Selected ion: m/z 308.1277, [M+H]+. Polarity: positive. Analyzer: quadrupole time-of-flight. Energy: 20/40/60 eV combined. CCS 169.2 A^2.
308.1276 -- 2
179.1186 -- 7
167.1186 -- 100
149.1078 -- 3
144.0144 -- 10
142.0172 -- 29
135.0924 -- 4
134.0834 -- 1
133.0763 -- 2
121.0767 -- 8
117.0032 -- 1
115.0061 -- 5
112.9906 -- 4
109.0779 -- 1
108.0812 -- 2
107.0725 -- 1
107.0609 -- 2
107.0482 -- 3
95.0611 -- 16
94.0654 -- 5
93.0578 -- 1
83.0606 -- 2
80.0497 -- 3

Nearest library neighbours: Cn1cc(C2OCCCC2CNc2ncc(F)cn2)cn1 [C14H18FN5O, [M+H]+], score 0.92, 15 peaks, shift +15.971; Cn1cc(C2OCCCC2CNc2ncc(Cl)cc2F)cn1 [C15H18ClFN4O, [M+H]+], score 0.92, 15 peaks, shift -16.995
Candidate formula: C14H18ClN5O
Annotation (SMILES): Cn1cc(C2OCCCC2CNc2ncc(Cl)cn2)cn1
